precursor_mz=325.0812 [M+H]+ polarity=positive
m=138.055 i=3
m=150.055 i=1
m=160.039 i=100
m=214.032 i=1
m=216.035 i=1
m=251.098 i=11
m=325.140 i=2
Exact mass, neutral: 324.0746
Chemical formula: C17H12N2O5
Parent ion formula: C17H13N2O5+
Elucidated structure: O=C(CN1C(=O)c2ccccc2C1=O)Nc1ccc2c(c1)OCO2
Instrument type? Orbitrap ID-X
CE: NCE 30
